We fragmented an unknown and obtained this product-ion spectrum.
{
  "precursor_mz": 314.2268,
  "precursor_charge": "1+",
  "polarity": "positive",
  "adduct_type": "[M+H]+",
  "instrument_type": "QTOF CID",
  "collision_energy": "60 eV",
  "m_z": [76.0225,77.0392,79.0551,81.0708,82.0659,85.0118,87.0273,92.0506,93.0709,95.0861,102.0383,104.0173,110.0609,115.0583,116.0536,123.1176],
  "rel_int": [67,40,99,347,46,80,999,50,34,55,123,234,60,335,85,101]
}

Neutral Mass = 313.2188
Formula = C16H31N3OS
Rdbe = 3
Groups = secondary amine, urea, thioether, piperidine
Smiles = CC1SCCN(C(=O)NC2CC(C)(C)NC(C)(C)C2)C1C
